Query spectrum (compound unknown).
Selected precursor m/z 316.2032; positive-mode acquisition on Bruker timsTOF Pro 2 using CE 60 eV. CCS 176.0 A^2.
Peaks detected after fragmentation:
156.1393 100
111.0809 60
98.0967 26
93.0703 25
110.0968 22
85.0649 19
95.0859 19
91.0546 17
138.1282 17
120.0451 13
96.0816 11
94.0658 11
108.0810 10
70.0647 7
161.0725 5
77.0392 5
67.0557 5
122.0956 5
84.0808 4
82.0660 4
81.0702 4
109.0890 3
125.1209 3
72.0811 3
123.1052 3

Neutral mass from [M+H]+: 316.2032 - 1.0073 = 315.1959 Da.
Taking C18H25N3O2 from the 19 candidates at 10 ppm (+4.0 ppm error, RDBE 8).
Fragment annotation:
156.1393 C9H18NO+, loss of C9H8N2O
138.1282 C9H16N+, loss of C9H10N2O2
111.0809 C7H11O+, loss of C11H15N3O
110.0968 C7H12N+, loss of C11H14N2O2
98.0967 C6H12N+, loss of C12H14N2O2
95.0859 C7H11+, loss of C11H15N3O2
93.0703 C7H9+, loss of C11H17N3O2
91.0546 C7H7+, loss of C11H19N3O2
85.0649 C5H9O+, loss of C13H17N3O
Substructures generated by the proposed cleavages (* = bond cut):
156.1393 *CN1CCCC(CC)(CO)C1
138.1282 *CN1CCCC(C*)(CC)C1
110.0968 *N1CCCC(*)(CC)C1
On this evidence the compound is 2-{[3-ethyl-3-(hydroxymethyl)piperidin-1-yl]methyl}-3-methyl-3,4-dihydroquinazolin-4-one (C18H25N3O2), SMILES n1c(CN2CCCC(CC)(CO)C2)n(C)c(=O)c2ccccc12.
